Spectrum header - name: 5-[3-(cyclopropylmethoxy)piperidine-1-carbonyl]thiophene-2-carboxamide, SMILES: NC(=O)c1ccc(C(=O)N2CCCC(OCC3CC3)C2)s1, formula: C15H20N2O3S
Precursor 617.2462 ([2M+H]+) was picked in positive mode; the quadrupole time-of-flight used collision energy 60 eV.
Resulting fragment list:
peaks <- data.frame(m_z = c(84.0811, 153.9964, 237.0689, 255.0800),
  rel_int = c(5, 100, 29, 54),
  ion = c("C5H10N+", "C6H4NO2S+", "C11H13N2O2S+", "C11H15N2O3S+"))
